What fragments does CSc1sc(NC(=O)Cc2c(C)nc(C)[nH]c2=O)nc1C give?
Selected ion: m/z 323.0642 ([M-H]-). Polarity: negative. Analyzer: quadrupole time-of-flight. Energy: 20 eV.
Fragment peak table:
163.0506 (999, C8H7N2O2-), 159.0054 (377, C5H7N2S2-), 143.9816 (208, C4H4N2S2-), 323.0647 (82, C13H15N4O2S2-)
Collision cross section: 252.8
